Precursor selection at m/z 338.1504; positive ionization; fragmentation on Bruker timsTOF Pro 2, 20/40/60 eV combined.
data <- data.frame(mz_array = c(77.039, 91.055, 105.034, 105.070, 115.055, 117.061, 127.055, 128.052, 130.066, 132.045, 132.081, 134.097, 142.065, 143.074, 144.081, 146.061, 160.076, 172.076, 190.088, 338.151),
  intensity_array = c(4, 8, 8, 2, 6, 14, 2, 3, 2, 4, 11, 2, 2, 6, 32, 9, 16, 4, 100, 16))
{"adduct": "[M+H]+", "neutral_mass": "337.1426", "formula": "C19H19N3O3", "smiles": "Cc1nc2cc(NC(=O)c3ccccc3N3CCOCC3)ccc2o1", "name": "N-(2-methyl-1,3-benzoxazol-5-yl)-2-(morpholin-4-yl)benzamide"}
